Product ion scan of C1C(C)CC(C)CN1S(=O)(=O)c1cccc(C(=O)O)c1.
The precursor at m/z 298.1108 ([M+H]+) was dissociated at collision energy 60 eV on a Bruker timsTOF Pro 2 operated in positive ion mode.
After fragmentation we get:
121.030; I=4 C7H5O2+
112.112; I=36 C7H14N+
98.097; I=100 C6H12N+
84.081; I=6 C5H10N+
70.065; I=16 C4H8N+
65.039; I=5 C5H5+
